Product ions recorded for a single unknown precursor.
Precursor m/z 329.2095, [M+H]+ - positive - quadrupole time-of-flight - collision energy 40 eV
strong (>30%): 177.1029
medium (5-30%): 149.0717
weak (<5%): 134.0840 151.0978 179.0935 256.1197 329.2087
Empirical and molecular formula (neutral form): C17H24N6O
Report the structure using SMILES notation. CCc1nnc2n1CCN(C(=O)c1ccc(N(CC)CC)nc1)C2
